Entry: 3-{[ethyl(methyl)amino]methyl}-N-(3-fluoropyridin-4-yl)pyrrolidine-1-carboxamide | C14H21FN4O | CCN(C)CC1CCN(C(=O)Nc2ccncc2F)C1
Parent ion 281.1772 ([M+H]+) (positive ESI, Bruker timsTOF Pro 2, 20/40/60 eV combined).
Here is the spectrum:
mz Int. assignment
72.0819 15 C4H10N+
84.0820 11 C5H10N+
139.0311 19 C6H4FN2O+
143.1549 39 C8H19N2+
169.1341 100 C9H17N2O+
222.1046 6 C11H13FN3O+
281.1777 86 C14H22FN4O+
